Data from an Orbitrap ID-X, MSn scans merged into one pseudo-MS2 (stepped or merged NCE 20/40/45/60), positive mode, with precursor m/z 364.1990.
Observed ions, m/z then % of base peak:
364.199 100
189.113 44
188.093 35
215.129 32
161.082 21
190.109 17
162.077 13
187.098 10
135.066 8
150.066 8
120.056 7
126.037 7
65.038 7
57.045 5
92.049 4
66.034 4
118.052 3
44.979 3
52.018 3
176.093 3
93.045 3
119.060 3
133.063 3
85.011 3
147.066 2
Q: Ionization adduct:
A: [M+H]+
Q: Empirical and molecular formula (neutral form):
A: C18H21N9
Q: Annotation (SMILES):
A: Cc1cc2c(N3CCCN(c4ccc5nnc(C)n5n4)CC3)nccn2n1
